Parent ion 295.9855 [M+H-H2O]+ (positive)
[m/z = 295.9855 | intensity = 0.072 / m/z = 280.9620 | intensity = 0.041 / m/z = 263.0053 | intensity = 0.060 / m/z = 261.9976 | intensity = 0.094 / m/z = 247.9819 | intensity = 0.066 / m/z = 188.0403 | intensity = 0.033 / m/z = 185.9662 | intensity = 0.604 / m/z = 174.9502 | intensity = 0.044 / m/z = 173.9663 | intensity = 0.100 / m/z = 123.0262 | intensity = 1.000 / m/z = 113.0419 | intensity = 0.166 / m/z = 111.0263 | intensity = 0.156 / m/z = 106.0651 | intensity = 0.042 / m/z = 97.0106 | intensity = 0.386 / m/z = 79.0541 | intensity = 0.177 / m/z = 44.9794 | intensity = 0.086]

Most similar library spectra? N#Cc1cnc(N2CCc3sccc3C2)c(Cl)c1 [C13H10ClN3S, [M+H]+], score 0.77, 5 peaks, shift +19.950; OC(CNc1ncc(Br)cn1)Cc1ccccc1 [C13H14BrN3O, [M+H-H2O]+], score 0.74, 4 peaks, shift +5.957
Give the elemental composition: C11H12BrN3OS
Q: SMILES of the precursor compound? Cc1ccsc1C(O)CNc1ncc(Br)cn1
Instrument: Orbitrap ID-X
Collision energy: NCE 45%
